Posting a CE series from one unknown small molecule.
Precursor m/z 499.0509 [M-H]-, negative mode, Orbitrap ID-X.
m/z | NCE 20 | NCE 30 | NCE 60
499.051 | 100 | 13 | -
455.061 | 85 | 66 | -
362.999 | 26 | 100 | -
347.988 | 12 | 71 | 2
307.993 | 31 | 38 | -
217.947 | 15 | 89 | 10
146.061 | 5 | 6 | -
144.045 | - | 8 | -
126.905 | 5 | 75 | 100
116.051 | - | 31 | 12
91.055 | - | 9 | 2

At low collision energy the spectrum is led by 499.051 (C23H20IN2O3-); at high energy, 126.905 (I-) takes over.
Question: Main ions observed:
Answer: 455.061 C22H20IN2O-, 362.999 C15H12IN2O-, 347.988 C15H11INO-, 217.947 C6H5IN-, 126.905 I-, 116.051 C8H6N-
Question: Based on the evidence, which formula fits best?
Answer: C23H21IN2O3
Question: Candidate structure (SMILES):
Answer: O=C(O)c1cc(I)ccc1NC(=O)C(Cc1ccccc1)NCc1ccccc1
